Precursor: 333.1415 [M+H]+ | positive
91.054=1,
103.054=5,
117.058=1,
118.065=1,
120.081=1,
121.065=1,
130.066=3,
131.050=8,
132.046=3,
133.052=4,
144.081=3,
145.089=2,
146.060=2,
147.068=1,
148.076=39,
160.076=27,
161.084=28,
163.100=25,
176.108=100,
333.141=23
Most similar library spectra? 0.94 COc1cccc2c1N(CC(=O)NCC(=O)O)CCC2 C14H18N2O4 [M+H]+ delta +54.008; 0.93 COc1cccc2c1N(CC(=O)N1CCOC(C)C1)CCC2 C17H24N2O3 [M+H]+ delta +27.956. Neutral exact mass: 332.1336. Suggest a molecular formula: C18H18F2N2O2. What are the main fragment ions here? 161.084 C10H11NO+, 148.076 C9H10NO+, 131.050 C9H7O+. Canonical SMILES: COc1cccc2c1N(CC(=O)Nc1cc(F)cc(F)c1)CCC2. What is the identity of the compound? N-(3,5-difluorophenyl)-2-(8-methoxy-1,2,3,4-tetrahydroquinolin-1-yl)acetamide. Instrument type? Bruker timsTOF Pro 2. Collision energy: stepped 20/40/60 eV. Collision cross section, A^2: 177.0.
